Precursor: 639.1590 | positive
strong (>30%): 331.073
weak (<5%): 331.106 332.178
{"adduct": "[2M+Na]+", "formula": "C14H14ClFN4O", "instrument": "Bruker timsTOF Pro 2", "collision_energy": "20 eV", "ccs": "242.7"}
